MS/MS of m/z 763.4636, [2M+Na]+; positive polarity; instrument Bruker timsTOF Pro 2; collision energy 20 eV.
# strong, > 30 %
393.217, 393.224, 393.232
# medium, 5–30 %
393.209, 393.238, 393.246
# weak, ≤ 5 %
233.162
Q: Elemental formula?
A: C21H30N4O2
Q: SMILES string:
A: COC(CC(C)C)C(=O)N1Cc2cnn(-c3ccncc3)c2CC(C)(C)C1
